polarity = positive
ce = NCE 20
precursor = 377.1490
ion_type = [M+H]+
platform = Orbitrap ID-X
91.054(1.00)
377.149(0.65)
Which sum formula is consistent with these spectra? C22H20N2O4. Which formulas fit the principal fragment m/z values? 91.054 C7H7+. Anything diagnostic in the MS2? 91.054 = benzyl/tropylium. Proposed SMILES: c1ccc(COc2cn(C)c(C(=O)Nc3cccc(C(C)=O)c3)cc2=O)cc1.
